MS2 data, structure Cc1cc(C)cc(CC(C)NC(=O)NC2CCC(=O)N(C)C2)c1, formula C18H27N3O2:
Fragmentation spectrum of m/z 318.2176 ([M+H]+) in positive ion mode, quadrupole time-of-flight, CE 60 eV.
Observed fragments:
(70.0652, 15) (77.0385, 4) (84.0806, 16) (91.0544, 23) (98.0601, 14) (103.0546, 6) (104.0628, 5) (105.0691, 5) (112.0759, 34) (115.0543, 3) (117.0697, 10) (119.0858, 100)
Collision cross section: 171.9
